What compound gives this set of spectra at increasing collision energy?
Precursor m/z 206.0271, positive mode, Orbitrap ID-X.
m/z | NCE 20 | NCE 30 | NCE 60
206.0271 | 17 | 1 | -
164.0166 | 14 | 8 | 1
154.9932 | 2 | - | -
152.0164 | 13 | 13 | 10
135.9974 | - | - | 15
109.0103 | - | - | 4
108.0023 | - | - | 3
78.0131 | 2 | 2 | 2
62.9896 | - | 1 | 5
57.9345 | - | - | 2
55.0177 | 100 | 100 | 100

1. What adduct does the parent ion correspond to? [M+H-H2O]+
2. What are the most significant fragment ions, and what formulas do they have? 164.0166 C8H6NOS+, 152.0164 C7H6NOS+, 55.0177 C3H3O+
3. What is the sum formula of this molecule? C10H9NO3S
4. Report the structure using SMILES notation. O=C(O)CCn1sc2ccccc2c1=O
